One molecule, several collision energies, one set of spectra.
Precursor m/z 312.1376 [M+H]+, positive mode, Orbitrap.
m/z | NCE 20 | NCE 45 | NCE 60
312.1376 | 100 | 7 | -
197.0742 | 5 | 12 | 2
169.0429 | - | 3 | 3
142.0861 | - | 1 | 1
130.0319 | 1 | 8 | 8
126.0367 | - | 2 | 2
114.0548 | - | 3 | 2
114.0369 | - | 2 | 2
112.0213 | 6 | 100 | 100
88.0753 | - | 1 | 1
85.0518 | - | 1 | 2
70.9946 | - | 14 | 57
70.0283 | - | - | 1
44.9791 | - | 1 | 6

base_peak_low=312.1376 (C14H22N3O3S+); base_peak_high=112.0213 (C5H6NS+)
Question: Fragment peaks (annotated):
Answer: 197.0742 C9H13N2OS+; 112.0213 C5H6NS+
Question: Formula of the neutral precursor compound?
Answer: C14H21N3O3S
Question: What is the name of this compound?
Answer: 4-[(2-methyl-1,3-thiazol-4-yl)methyl]-2-(morpholine-4-carbonyl)morpholine
Question: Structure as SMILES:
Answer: Cc1nc(CN2CCOC(C(=O)N3CCOCC3)C2)cs1
